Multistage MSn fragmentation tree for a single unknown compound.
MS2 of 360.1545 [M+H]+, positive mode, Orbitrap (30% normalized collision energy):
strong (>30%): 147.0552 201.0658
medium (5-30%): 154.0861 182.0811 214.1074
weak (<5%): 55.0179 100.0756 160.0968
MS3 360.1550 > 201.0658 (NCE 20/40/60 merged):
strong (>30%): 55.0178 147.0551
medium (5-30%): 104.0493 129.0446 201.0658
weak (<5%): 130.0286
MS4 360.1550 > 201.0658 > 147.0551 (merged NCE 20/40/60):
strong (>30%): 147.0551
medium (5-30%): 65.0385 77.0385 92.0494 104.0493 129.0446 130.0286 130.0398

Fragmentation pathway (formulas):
C18H22N3O5+ -(C7H13NO3)-> C11H9N2O2+ -(C3H2O)-> C8H7N2O+
Formula: C18H21N3O5
Smiles: COC(=O)C1CC(OC)CN1C(=O)CCn1cnc2ccccc2c1=O
